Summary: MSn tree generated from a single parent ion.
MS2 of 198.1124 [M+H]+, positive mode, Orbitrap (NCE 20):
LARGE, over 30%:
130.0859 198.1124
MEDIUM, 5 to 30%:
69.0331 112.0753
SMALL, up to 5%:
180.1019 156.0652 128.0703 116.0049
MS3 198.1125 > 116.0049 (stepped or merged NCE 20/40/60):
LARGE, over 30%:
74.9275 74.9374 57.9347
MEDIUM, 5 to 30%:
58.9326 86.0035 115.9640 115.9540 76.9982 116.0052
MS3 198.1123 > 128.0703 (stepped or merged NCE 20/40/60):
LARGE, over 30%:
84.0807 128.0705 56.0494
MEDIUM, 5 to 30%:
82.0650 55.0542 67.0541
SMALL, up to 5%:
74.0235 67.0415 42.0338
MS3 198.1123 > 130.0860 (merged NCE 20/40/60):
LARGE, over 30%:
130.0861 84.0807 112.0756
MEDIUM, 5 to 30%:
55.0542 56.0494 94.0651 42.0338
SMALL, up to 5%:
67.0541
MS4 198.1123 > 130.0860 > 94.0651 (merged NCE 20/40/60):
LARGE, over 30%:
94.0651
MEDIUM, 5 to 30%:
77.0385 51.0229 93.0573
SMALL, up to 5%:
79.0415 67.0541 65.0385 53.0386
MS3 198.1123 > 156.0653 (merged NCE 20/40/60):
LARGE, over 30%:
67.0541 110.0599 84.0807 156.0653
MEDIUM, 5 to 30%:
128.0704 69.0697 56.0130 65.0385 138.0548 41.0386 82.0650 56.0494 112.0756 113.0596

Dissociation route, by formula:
C10H16NO3+ -(C4H6O)-> C6H10NO2+
C10H16NO3+ -(C4H4O)-> C6H12NO2+ -(H4O2)-> C6H8N+
C10H16NO3+ -(C3H6)-> C7H10NO3+
MolecularFormula:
C10H15NO3
Give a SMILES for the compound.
C1CN(C(=O)C2CC2)CCC1C(=O)O
